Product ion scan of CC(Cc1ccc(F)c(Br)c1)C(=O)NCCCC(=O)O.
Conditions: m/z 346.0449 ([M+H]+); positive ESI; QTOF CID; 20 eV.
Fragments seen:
86.0607 100 C4H8NO+
87.0445 2 C4H7O2+
104.0712 11 C4H10NO2+
186.9554 17 C7H5BrF+
214.9870 60 C9H9BrF+
242.9815 2 C10H9BrFO+
346.0449 8 C14H18BrFNO3+
